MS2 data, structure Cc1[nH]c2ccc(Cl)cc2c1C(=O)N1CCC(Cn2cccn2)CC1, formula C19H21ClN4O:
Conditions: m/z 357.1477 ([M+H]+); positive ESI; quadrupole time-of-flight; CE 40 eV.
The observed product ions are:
Big peaks (>30%): 192.0218 [C10H7ClNO+]. Mid-size peaks (5-30%): 164.0269 [C9H7ClN+]	98.0969 [C6H12N+]. Small peaks (<5%): 166.1350 [C9H16N3+].
